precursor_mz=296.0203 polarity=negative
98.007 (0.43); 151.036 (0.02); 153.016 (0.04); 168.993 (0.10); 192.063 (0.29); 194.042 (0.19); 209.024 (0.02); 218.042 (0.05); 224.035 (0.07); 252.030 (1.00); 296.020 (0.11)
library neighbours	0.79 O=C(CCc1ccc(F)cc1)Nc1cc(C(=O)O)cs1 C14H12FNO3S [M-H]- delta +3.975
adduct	[M-H]-
neutral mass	297.0271
formula	C13H9F2NO3S
smiles	O=C(Cc1ccc(F)c(F)c1)Nc1cc(C(=O)O)cs1
instrument	Bruker timsTOF Pro 2
collision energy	20 eV
ccs	164.0
